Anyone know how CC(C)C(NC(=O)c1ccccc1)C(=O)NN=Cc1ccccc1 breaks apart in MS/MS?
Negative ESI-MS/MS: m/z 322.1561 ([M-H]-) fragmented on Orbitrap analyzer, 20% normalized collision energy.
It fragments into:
322.155	1000 = C19H20N3O2-
219.113	423 = C12H15N2O2-
202.086	681 = C12H12NO2-
119.061	812 = C7H7N2-
91.055	22
